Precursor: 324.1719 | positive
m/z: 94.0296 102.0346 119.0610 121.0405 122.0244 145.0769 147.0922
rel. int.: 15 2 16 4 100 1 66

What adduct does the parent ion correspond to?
[M+H]+
State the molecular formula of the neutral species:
C19H21N3O2
Product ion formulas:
147.0922 C9H11N2+; 122.0244 C6H4NO2+; 119.0610 C7H7N2+; 94.0296 C5H4NO+
Neutral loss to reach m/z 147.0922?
C10H11NO2
Putative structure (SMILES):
C#Cc1ccnc(N(CC)C(=O)c2cccnc2OCC(C)C)c1
MS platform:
Bruker timsTOF Pro 2
Collision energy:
40 eV
CCS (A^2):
179.5
